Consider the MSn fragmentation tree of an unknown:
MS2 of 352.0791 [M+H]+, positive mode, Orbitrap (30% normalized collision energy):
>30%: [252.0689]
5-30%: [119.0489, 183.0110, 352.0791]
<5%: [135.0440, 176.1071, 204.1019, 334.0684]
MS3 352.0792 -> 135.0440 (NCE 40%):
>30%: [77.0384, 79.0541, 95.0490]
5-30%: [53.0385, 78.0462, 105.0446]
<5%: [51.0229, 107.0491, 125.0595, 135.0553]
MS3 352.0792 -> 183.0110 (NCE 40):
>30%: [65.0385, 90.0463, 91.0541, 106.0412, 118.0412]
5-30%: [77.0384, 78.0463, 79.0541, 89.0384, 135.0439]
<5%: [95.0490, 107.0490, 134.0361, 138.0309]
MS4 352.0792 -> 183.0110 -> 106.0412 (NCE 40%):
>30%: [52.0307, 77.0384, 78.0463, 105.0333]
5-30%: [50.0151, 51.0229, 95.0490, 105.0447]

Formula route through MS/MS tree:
C15H18N3O3S2+ -(C7H11N3S)-> C8H7O3S+
{"formula": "C15H17N3O3S2", "smiles": "Cc1ccc(C(=O)Nc2nccs2)cc1S(=O)(=O)N1CCCC1"}
